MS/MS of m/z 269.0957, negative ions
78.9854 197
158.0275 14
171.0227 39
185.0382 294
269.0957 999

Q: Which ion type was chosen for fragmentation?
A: [M-H]-
Q: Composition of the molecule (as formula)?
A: C12H18N2O3S
Q: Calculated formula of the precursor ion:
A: C12H17N2O3S-
Q: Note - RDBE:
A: 5
Q: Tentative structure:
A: CS(=O)(=O)c1ccc(NCC2(O)CCCC2)nc1
Q: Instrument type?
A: Orbitrap ID-X
Q: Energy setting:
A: NCE 20%
